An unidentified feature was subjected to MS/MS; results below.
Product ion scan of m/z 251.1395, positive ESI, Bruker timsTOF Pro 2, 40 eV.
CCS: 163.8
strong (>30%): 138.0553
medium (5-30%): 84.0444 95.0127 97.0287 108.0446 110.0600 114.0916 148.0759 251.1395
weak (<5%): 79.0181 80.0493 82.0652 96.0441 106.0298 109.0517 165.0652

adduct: [M+H]+
formula: C13H18N2O3
name: 5-(2,6-dimethylmorpholine-4-carbonyl)-1-methyl-1,2-dihydropyridin-2-one
smiles: CC1CN(C(=O)c2ccc(=O)n(C)c2)CC(C)O1
